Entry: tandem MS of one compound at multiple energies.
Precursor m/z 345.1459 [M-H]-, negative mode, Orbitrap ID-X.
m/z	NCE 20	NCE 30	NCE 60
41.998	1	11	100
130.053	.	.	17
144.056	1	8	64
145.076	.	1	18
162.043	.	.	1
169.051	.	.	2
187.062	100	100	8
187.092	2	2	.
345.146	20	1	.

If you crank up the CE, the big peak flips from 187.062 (C9H7N4O-) to 41.998 (CNO-).
- Assign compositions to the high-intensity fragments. 187.062 C9H7N4O-, 145.076 C9H9N2-, 144.056 C8H6N3-, 130.053 C8H6N2-, 41.998 CNO-
- Molecular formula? C19H18N6O
- 2D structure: C(Cc1nc2ccccc2n1C)NC(=O)c1cc(-c2ccccn2)n[nH]1
